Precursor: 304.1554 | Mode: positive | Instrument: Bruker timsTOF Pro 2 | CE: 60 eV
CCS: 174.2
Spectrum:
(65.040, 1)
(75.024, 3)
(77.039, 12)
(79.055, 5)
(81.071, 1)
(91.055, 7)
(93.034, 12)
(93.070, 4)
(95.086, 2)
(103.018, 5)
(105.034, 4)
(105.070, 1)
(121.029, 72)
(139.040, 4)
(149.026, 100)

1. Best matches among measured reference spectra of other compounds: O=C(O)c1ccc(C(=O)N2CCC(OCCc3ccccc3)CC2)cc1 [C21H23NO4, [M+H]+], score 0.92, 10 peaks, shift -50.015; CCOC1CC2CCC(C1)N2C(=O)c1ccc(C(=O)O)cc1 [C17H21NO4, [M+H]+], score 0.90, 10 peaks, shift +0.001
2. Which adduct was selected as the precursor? [M+H]+
3. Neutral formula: C17H21NO4
4. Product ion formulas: 149.026 C11H3N+, 121.029 C7H5O2+, 77.039 C6H5+
5. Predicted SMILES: CC1N(C(=O)c2ccc(C(=O)O)cc2)CCC12CCOCC2
6. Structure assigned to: 4-{1-methyl-8-oxa-2-azaspiro[4.5]decane-2-carbonyl}benzoic acid
